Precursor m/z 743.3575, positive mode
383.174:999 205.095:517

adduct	[2M+Na]+
formula	C23H24N2O2
fragments	383.174 C23H24N2NaO2+, 205.095 C9H14N2NaO2+
smiles	O=C(CN1CCCC1=O)NCC1CC2c3ccccc3C1c1ccccc12
instrument	Bruker timsTOF Pro 2
collision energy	60 eV
ccs	277.7
